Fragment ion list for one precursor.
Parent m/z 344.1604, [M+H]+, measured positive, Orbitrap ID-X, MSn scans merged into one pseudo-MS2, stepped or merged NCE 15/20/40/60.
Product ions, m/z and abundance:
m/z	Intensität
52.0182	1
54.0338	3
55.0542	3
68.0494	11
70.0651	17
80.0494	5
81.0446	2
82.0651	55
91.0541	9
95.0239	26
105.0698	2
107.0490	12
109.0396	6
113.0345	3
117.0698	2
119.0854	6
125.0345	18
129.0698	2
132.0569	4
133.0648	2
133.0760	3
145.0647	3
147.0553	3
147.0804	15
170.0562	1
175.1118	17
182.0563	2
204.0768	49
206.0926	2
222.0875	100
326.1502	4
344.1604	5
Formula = C18H21N3O4
Smiles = CCOc1ccc(C2CCCN2C(=O)Cn2ccc(C(=O)O)n2)cc1
